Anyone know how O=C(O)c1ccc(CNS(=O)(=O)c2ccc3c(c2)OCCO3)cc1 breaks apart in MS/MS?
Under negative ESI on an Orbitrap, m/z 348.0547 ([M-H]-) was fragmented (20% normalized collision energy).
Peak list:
# mass/charge | Relative | Ion
348.0544 | 1000 | C16H14NO6S-
304.0647 | 357 | C15H14NO4S-
135.0447 | 103 | C8H7O2-
278.0489 | 42 | C13H12NO4S-
